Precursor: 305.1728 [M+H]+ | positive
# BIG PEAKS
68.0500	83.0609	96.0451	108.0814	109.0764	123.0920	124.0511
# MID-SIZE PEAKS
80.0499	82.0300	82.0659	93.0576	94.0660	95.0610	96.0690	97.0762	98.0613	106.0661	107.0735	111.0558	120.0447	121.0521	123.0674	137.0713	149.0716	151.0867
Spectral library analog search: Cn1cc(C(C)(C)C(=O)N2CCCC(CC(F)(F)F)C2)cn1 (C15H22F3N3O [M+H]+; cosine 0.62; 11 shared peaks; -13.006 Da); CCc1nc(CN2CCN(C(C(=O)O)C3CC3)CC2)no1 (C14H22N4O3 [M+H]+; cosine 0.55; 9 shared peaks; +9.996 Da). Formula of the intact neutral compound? C14H20N6O2. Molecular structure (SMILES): Cc1c(C(=O)NC(c2nc(C3CC3)no2)C(C)C)nnn1C. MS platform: Bruker timsTOF Pro 2. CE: 60 eV. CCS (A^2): 173.4.
